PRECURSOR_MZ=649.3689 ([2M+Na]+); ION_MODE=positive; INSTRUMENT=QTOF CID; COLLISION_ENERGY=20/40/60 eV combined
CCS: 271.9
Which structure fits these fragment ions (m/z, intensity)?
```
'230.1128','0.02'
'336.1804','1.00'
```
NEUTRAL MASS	313.1903
FORMULA	C17H23N5O
FRAGMENTS	336.1804 C17H23N5NaO+
